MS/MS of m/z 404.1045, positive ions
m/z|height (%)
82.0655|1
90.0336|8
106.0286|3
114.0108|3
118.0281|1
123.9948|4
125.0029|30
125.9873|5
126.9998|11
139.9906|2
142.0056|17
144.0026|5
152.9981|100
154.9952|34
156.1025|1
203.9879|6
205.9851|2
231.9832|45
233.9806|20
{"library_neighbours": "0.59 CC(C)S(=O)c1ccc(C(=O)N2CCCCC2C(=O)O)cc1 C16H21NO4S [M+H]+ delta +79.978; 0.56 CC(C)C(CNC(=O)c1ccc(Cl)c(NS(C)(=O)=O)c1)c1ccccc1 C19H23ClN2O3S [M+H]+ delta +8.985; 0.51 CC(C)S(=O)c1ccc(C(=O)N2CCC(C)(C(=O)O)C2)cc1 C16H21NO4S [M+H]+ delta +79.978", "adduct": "[M+H]+", "candidate_formulas": "C16H22ClN3O5S (+0.9 ppm), C12H20F6NO5P (-2.7 ppm), C9H22ClF4N7S2 (-7.6 ppm), C11H18N9O4PS (+8.0 ppm); 186 CHNOPSFCl formulas within 10 ppm", "formula": "C16H22ClN3O5S", "fragments": "231.9832 C8H7ClNO3S+; 203.9879 C7H7ClNO2S+; 123.9948 C6H3ClN+; 106.0286 C6H4NO+; 90.0336 C6H4N+", "rdbe": "7", "groups": "amide; methoxy; aniline nitrogen; sulfonamide; carbamate; benzene ring; piperidine", "smiles": "O(C)C(=O)N1CCC(CNC(=O)c2ccc(Cl)c(NS(C)(=O)=O)c2)CC1", "instrument": "Bruker timsTOF Pro 2", "collision_energy": "60 eV", "ccs": "191.3"}
